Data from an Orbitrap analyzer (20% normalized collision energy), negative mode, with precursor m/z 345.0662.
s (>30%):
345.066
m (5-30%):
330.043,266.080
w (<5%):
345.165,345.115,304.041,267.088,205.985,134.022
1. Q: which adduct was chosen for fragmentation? [M-H]-
2. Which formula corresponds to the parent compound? C15H14N4O4S
3. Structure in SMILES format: Cc1noc2ncc(NC(=O)c3cccc(NS(C)(=O)=O)c3)cc12
